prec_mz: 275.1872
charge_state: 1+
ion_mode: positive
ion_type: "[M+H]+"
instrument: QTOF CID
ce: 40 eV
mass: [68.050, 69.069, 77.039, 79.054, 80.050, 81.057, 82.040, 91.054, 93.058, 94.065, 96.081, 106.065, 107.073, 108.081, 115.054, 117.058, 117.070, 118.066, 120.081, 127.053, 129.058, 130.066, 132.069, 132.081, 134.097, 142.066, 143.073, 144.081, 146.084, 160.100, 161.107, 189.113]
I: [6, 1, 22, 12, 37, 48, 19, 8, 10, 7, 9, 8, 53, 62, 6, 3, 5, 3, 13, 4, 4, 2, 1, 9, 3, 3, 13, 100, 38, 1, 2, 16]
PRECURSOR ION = C15H23N4O+
FRAGMENTS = 189.113 C10H13N4+, 96.081 C6H10N+, 91.054 C7H7+, 82.040 C3H4N3+, 81.057 C5H7N+, 80.050 C5H6N+, 79.054 C6H7+, 77.039 C6H5+
DIAGNOSTIC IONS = 77.039 = phenyl
FORMULA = C15H22N4O
RDBE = 7
GROUPS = alcohol, secondary amine, benzene ring
SMILES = CCC(NCc1cn(-c2ccccc2C)nn1)C(C)O
